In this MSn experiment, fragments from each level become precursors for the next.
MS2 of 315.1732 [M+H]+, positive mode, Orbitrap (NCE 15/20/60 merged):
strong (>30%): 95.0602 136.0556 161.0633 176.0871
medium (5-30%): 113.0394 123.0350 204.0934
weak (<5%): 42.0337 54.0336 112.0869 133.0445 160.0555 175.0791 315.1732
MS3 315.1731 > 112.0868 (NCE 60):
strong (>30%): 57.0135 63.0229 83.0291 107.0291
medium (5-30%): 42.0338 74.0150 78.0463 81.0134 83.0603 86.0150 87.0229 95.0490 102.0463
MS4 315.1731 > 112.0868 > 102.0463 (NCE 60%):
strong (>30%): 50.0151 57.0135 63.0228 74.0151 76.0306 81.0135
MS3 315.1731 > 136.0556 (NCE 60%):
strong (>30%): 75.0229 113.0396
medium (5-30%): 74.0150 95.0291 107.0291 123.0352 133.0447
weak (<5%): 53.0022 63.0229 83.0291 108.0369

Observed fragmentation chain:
C16H20FN6+ -(C11H10FN3)-> C5H10N3+
Neutral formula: C16H19FN6
Proposed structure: Cc1c(C(C)NCc2cnn(C)c2)nnn1-c1ccc(F)cc1
